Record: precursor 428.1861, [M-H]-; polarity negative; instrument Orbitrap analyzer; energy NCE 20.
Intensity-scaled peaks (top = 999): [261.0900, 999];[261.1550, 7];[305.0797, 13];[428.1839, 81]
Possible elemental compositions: C22H28ClN5O2 (+0.5 ppm), C22H27F4NO3 (+1.6 ppm), C20H33ClN3O3P (-3.3 ppm); 59 CHNOPSFCl formulas within 5 ppm
Molecular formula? C22H28ClN5O2
Major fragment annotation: 261.0900 C13H14ClN4-
Suggested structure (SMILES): CC(=O)NC1CCCC(C(=O)Nc2cc(-c3cnn4c3CC(C)(C)C4)c(Cl)cn2)C1
